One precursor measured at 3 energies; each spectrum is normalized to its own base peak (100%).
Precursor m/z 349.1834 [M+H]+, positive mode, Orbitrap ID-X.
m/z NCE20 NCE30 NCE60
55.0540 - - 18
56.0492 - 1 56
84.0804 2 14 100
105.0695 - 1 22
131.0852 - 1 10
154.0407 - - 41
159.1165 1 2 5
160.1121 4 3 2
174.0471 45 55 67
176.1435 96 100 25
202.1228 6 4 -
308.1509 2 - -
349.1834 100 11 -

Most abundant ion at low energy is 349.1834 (C18H23F2N4O+); at high energy it is 84.0804 (C5H10N+).
Formula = C18H22F2N4O
Smiles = Cc1ccccc1C1CCN(C(=O)Nc2ccn(CC(F)F)n2)CC1
